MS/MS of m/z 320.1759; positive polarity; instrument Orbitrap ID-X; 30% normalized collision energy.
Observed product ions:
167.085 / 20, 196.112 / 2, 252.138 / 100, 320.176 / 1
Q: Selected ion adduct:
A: [M+H]+
Q: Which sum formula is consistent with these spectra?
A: C20H21N3O
Q: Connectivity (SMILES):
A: O=C(NCCCn1ccnc1)C(c1ccccc1)c1ccccc1
